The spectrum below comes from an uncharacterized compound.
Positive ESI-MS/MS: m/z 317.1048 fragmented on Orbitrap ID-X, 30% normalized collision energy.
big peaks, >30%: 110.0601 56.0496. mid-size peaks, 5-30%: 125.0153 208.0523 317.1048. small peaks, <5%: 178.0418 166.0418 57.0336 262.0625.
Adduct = [M+H]+
Neutral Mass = 316.0979
Fragments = 208.0523 C11H11ClNO+, 178.0418 C10H9ClN+, 125.0153 C7H6Cl+, 110.0601 C6H8NO+, 56.0496 C3H6N+
Diagnostic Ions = 125.0153 = chlorobenzyl
Formula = C17H17ClN2O2
Smiles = Cc1cc(OC2CN(C(=O)Cc3ccc(Cl)cc3)C2)ccn1
